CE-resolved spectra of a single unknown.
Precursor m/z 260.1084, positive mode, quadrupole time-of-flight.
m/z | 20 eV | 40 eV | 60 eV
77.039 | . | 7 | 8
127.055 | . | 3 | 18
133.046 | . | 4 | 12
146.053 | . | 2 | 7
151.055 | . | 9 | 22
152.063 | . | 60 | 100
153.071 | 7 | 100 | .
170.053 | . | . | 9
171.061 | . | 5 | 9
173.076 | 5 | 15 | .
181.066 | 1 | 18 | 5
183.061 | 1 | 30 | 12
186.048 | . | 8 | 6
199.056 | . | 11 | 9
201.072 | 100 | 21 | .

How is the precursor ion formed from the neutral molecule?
[M+H]+
Best-fit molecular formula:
C15H14FNO2
Name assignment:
N-{[2-(2-fluorophenoxy)phenyl]methyl}acetamide
Give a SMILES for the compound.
CC(=O)NCc1ccccc1Oc1ccccc1F
